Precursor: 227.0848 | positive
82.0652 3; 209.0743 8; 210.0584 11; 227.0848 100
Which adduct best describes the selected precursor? [M+H]+. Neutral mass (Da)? 226.0776. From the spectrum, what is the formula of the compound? C10H14N2O2S. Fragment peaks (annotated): 210.0584 C10H12NO2S+; 209.0743 C10H13N2OS+; 82.0652 C5H8N+. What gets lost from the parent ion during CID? H3N (ammonia) to 210.0584, H2O (water) to 209.0743. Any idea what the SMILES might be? O=C(O)c1csc(CC2CCNCC2)n1. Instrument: Orbitrap ID-X. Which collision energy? NCE 20.
